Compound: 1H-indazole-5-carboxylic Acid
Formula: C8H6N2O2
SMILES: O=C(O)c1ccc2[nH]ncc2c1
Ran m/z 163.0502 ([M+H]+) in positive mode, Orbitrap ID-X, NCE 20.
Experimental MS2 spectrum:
ABUNDANT (>30%):
119.060 163.050
LESS ABUNDANT (5-30%):
92.049
LOW ABUNDANCE (<5%):
145.040
